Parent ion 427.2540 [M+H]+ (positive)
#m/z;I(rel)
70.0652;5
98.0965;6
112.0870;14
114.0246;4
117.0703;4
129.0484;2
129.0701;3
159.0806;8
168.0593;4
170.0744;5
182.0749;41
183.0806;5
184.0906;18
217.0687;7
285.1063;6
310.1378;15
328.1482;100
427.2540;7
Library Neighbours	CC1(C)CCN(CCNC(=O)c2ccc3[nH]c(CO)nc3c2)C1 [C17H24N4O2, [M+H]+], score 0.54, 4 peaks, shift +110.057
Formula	C24H34N4OS
Precursor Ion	C24H35N4OS+
Smiles	CC1CCN(Cc2csc(N3CCN(C(=O)CCCc4ccccc4)CC3)n2)CC1
Name	1-(4-{4-[(4-METHYLPIPERIDIN-1-YL)METHYL]-1,3-THIAZOL-2-YL}PIPERAZIN-1-YL)-4-PHENYLBUTAN-1-ONE
Instrument	Orbitrap ID-X
Collision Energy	NCE 45
